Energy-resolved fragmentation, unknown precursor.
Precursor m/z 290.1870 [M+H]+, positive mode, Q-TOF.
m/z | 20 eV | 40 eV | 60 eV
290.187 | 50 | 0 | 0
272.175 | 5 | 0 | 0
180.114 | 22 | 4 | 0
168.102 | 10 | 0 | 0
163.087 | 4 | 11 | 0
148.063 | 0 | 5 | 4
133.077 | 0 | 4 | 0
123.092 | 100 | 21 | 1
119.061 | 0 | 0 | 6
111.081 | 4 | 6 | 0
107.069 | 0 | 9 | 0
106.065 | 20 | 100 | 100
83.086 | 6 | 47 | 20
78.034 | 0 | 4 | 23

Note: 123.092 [C7H11N2+] is the top peak at low CE, replaced by 106.065 [C7H8N+] once the energy is high.
Q: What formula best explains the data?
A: C16H23N3O2
Q: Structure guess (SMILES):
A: CC(NC(=O)CNC(=O)C1CCCCC1)c1ccccn1
